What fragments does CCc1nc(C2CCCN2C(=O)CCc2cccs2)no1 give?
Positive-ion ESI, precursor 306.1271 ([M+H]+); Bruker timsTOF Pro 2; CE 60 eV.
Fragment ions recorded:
(68.050, 3) C4H6N+; (70.065, 83) C4H8N+; (97.011, 100) C5H5S+; (99.007, 6); (111.027, 3) C6H7S+
CCS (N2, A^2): 163.4
